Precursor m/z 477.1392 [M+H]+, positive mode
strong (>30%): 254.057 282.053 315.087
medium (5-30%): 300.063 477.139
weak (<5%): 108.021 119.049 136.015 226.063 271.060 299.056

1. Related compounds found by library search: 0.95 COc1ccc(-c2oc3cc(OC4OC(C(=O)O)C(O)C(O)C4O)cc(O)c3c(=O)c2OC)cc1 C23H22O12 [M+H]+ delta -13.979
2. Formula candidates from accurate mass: C23H24O11 (+0.1 ppm), C17H30Cl2N2O9 (-1.9 ppm), C14H29ClF4N4O3S2 (+2.8 ppm), C11H27F3N6O7S2 (-3.3 ppm), C17H20N10O5S (-4.1 ppm); 195 CHNOPSFCl formulas within 5 ppm
3. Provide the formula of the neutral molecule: C23H24O11
4. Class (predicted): Phenylpropanoids and polyketides > Flavonoids > Flavonoid glycosides
5. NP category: Shikimates and Phenylpropanoids > Flavonoids
6. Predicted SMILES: COc1cc2oc(-c3ccc(OC4OC(CO)C(O)C(O)C4O)cc3)cc(=O)c2c(O)c1OC
7. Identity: Cirsimarin
8. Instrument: Orbitrap ID-X
9. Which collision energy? NCE 20/30/60 merged
